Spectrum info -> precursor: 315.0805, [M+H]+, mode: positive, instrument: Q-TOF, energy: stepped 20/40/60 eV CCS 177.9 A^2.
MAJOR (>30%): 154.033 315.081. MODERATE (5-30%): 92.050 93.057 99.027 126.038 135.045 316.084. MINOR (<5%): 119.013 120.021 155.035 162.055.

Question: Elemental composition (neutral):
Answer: C16H14N2O3S
Question: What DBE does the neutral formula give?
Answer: 11
Question: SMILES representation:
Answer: s1c(C)c(C)c2c(Oc3cccc(C(=O)OC)c3)ncnc12
